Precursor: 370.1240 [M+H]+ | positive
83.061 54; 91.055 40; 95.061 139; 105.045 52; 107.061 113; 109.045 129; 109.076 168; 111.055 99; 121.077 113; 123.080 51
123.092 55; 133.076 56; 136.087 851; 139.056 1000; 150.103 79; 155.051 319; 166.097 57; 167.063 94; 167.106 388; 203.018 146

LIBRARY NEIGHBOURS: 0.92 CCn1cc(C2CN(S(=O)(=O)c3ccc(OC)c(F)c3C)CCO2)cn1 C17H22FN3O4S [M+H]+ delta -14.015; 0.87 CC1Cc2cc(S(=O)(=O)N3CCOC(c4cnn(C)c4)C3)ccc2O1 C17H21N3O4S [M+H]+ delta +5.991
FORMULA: C16H20FN3O4S
DIAGNOSTIC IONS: 109.045 = fluorobenzyl
GROUPS: methoxy, sulfonamide, benzene ring, morpholine, pyrazole, aryl fluoride
SMILES: COc1ccc(S(=O)(=O)N2CCOC(c3cnn(C)c3)C2)c(C)c1F
INSTRUMENT: Bruker timsTOF Pro 2
COLLISION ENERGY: 40 eV
CCS: 184.0
